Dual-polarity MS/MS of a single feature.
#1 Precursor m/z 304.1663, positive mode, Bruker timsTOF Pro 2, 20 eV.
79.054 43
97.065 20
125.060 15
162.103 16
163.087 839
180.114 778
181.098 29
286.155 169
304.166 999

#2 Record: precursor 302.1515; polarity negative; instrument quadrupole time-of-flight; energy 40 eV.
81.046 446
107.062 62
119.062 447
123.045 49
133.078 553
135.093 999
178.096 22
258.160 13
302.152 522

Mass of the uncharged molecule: 303.1590 from 304.1663 as [M+H]+, 303.1588 from 302.1515 as [M-H]-.
Formula: C16H21N3O3. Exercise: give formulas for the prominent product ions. from the [M-H]- precursor, 135.093 C8H11N2-; 133.078 C8H9N2-; 119.062 C7H7N2-; 107.062 C6H7N2-; 81.046 C4H5N2-. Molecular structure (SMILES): C1CCc2cc(C(=O)NC3CC(C(=O)O)C4CC34)nn2C1C.
